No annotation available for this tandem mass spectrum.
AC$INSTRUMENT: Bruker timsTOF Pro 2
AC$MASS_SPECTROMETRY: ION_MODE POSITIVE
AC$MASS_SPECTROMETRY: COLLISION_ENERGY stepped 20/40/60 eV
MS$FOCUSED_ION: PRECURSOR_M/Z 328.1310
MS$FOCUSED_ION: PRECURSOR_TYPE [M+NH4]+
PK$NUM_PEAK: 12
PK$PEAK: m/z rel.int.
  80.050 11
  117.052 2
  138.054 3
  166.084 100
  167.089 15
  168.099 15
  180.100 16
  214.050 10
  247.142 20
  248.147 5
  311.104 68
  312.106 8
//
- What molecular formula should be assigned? C12H17F3N2O2S
- Notes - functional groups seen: nitrile, sulfonamide, piperidine, trifluoromethyl
- Report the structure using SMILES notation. N#CC1(CS(=O)(=O)N2CCCC(CC(F)(F)F)C2)CC1
- Any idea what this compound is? 1-({[3-(2,2,2-trifluoroethyl)piperidin-1-yl]sulfonyl}methyl)cyclopropane-1-carbonitrile
